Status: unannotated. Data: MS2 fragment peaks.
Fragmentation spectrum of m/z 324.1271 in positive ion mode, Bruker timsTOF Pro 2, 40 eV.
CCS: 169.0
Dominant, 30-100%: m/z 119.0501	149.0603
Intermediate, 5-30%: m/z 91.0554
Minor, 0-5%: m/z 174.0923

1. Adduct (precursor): [M+H]+
2. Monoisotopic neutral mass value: 323.1191
3. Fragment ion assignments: 149.0603 C9H9O2+; 119.0501 C8H7O+; 91.0554 C7H7+
4. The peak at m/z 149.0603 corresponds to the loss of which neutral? C7H13NO2S
5. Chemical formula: C16H21NO4S
6. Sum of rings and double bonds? 7
7. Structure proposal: COC(=O)c1ccccc1CN(C1CC1)C1CCS(=O)(=O)C1
